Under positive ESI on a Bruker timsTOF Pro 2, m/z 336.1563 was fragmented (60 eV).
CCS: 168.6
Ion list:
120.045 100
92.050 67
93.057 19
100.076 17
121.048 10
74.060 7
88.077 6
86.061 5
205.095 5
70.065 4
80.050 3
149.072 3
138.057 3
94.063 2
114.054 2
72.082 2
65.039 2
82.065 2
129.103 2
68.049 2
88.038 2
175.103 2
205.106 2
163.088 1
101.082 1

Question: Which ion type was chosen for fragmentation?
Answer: [M+H]+
Question: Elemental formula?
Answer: C16H21N3O5
Question: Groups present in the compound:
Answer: carboxylic acid; amide; pyridine; morpholine
Question: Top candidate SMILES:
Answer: C(C(=O)N1CCOC(CN(CC(=O)O)C(C)=O)C1)c1cccnc1
